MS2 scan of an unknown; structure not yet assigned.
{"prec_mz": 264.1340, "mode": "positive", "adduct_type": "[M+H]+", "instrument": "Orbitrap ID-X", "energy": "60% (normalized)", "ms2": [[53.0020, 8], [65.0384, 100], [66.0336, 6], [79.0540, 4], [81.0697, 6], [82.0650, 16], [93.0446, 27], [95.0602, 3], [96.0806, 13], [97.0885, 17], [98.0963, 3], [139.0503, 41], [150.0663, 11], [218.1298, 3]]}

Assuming [M+H]+, what neutral mass results? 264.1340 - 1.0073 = 263.1267 Da.
Mass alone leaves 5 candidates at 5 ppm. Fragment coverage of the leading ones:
C13H17N3O3 -1.0 ppm, 100%
C8H18ClN7O +2.2 ppm, 84%
C7H18N7O2P +2.9 ppm, 94%
C7H18N7O2P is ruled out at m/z 218.1298, a fragment that C13H17N3O3 explains as C12H16N3O+.
Most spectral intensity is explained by C13H17N3O3; it sits at -1.0 ppm with RDBE 7.
Top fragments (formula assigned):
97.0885 C6H11N+, loss of C7H7N2O3
96.0806 C6H10N+, loss of C7H8N2O3
93.0446 C5H5N2+, loss of C8H13NO3
82.0650 C5H8N+, loss of C8H10N2O3
65.0384 C5H5+, loss of C8H13N3O3
The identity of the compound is Cc1ccc(C(=O)N2CCCC(C)(C(=O)O)C2)nn1, formula C13H17N3O3.
